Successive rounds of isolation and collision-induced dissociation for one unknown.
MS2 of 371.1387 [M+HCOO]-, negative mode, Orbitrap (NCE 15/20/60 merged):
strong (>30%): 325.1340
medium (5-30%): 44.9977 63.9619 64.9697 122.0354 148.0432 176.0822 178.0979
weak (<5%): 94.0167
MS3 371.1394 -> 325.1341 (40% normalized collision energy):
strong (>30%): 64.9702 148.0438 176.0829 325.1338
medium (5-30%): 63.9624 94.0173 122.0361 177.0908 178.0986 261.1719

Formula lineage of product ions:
C15H23N4O5S- -(CH2O2)-> C14H21N4O3S-
- Empirical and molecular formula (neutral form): C14H22N4O3S
- Connectivity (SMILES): O=C(c1cn[nH]c1)N1CCC(S(=O)(=O)N2CCCCC2)CC1
